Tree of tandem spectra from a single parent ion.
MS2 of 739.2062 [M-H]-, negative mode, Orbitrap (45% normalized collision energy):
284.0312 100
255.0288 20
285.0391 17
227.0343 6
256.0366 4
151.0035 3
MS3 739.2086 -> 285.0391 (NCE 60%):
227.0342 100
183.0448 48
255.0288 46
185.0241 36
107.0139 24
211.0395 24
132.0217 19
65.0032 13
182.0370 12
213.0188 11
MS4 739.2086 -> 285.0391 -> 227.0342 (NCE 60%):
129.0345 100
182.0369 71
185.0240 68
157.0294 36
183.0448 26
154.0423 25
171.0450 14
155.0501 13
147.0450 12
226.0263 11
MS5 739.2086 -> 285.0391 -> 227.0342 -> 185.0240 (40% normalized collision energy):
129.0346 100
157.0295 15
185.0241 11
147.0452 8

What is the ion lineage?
C33H39O19- -(C18H30O13)-> C15H9O6- -(C2H2O2)-> C13H7O4- -(C2H2O)-> C11H5O3-
{"formula": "C33H40O19", "np_class": "Shikimates and Phenylpropanoids / Flavonoids", "name": "Clitorin", "smiles": "CC1OC(OCC2OC(Oc3c(-c4ccc(O)cc4)oc4cc(O)cc(O)c4c3=O)C(OC3OC(C)C(O)C(O)C3O)C(O)C2O)C(O)C(O)C1O"}
